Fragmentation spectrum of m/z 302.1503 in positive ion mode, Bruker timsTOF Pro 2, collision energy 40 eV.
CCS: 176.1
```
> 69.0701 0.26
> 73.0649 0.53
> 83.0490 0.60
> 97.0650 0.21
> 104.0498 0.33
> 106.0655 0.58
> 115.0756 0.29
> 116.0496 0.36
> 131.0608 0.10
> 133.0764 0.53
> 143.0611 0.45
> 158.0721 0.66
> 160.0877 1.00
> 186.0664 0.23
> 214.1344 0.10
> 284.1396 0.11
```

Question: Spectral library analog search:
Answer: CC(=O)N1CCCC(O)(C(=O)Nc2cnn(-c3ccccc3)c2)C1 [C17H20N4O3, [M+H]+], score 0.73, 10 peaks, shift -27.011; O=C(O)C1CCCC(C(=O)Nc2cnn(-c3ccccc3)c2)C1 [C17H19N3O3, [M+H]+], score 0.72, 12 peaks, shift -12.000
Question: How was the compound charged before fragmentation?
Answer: [M+H]+
Question: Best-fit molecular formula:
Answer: C16H19N3O3
Question: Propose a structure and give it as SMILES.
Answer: CC(C)(CC(=O)O)CC(=O)Nc1cnn(-c2ccccc2)c1
Question: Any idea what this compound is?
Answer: 3,3-dimethyl-4-[(1-phenyl-1H-pyrazol-4-yl)carbamoyl]butanoic acid
